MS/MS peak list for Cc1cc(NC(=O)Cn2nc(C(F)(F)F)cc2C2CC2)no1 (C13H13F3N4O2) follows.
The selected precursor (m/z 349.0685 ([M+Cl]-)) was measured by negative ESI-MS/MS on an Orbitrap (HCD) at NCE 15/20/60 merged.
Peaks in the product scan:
strong (>30%): 313.0917
medium (5-30%): 97.0401 175.0481
weak (<5%): 214.0592 215.0434 68.9952
